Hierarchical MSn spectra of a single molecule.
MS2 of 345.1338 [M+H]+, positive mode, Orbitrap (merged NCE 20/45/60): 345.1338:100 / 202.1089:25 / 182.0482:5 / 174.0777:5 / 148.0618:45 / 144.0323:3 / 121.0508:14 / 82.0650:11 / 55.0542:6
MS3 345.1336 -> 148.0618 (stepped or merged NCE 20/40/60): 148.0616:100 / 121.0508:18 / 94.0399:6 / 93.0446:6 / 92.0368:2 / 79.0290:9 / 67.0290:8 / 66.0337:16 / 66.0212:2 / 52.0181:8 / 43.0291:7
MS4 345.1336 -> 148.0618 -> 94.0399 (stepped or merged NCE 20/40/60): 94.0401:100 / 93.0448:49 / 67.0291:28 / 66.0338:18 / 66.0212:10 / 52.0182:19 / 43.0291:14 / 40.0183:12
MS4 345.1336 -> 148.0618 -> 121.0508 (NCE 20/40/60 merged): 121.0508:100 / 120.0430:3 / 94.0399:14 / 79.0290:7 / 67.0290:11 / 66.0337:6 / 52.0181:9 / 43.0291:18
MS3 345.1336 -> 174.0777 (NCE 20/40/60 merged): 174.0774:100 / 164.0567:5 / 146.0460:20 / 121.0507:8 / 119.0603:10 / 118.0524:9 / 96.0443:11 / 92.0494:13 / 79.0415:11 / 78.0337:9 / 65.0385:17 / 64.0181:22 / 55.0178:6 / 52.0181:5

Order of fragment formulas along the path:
C15H18ClN8+ -(C9H12ClN3)-> C6H6N5+ -(C2H2N2)-> C4H4N3+
C15H18ClN8+ -(C9H12ClN3)-> C6H6N5+ -(CHN)-> C5H5N4+
C15H18ClN8+ -(C7H10ClN3)-> C8H8N5+
{"formula": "C15H17ClN8", "smiles": "CN(c1ncc(Cl)cn1)C1CCN(c2ccc3nncn3n2)CC1"}
